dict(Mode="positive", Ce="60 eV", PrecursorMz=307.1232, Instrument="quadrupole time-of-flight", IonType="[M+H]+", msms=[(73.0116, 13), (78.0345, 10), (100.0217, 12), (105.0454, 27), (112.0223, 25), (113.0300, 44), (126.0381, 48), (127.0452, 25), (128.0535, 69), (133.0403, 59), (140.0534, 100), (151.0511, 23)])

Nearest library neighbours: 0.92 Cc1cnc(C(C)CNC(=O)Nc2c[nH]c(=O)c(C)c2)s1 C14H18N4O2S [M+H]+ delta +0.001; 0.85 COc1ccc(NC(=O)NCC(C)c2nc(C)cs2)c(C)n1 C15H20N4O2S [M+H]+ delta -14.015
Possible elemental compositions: C14H18N4O2S (+2.9 ppm), C19H15FN2O (-3.0 ppm), C11H19F5N2S (-9.8 ppm); 43 CHNOPSFCl formulas within 10 ppm
Formula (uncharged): C14H18N4O2S
What's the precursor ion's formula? C14H19N4O2S+
Deduced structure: Cc1csc(C(C)CNC(=O)Nc2c[nH]c(=O)c(C)c2)n1
